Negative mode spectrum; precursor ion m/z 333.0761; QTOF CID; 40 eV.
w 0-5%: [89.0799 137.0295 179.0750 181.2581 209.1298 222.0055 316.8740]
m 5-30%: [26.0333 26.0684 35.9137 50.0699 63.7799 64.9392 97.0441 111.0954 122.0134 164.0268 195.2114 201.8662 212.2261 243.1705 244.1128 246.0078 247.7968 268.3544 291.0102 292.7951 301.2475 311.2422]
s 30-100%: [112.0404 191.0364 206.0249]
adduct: [M-H]-
candidate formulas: C15H15ClN4O3 (+0.3 ppm), C12H24ClFO3S2 (-1.7 ppm), C8H17F3N6OS2 (-7.1 ppm), C15H15ClF4N2 (-7.8 ppm); 99 CHNOPSFCl formulas within 10 ppm
formula: C15H15ClN4O3
precursor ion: C15H14ClN4O3-
smiles: Cc1c(C(=O)N2CCC(C(=O)O)C2)nnn1-c1ccccc1Cl
